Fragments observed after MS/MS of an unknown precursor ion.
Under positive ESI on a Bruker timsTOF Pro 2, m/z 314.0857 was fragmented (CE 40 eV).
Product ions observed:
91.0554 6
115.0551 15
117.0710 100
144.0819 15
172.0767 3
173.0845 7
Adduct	[M+H]+
Formula	C17H15NO3S
Smiles	Cc1ccc(-c2nc(CS(=O)(=O)c3ccccc3)co2)cc1
